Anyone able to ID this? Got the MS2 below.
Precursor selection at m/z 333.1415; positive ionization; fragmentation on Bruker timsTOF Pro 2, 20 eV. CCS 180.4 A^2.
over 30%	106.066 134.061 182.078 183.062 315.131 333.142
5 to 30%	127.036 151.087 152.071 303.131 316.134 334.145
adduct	[M+H]+
fragments	315.131 C18H17F2N2O+; 303.131 C17H17F2N2O+; 183.062 C10H9F2O+; 182.078 C10H10F2N+; 127.036 C7H5F2+; 106.066 C7H8N+
neutral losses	H2O (water) to 315.131, CH2O (formaldehyde) to 303.131
formula	C18H18F2N2O2
groups	amide; benzene ring; pyridine; aryl fluoride
smiles	Cc1cnc(C(=O)NC2CCOC2c2ccc(F)c(F)c2)c(C)c1
